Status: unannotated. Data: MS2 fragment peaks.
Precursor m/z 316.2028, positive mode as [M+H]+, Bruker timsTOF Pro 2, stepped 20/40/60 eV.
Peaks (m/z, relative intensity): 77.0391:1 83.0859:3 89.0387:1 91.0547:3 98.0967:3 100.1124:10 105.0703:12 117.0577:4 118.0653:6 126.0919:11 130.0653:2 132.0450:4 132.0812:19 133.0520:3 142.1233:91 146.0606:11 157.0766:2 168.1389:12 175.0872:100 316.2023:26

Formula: C18H25N3O2. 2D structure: CC(CC(=O)N1CCCCCC1)Nc1ccc2c(c1)C(=O)NC2.
